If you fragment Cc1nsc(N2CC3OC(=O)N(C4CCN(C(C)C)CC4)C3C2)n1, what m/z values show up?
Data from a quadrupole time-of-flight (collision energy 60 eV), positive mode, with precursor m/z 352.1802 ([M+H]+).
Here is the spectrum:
'67.0421': 16 (C4H5N+) / '67.0550': 6 (C5H7+) /
'69.0567': 2 (C4H7N+) / '72.0814': 4 (C4H10N+) /
'80.0481': 2 / '82.0655': 24 (C5H8N+) /
'84.0814': 100 (C5H10N+) / '98.0074': 19 /
'106.0657': 13 (C7H8N+) / '124.1133': 9 (C8H14N+) /
'125.0178': 22 (C5H5N2S+) / '126.1280': 63 (C8H16N+) /
'166.0444': 23 (C7H8N3S+) / '227.0550': 3 /
'227.0612': 14
CCS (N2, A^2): 177.2
